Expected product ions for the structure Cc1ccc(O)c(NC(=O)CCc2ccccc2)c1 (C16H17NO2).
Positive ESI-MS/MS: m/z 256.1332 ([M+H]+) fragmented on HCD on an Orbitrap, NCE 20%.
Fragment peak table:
- intense (> 30 %): 124.076, 105.070
- moderate (5–30 %): 256.134
- faint (≤ 5 %): 91.054
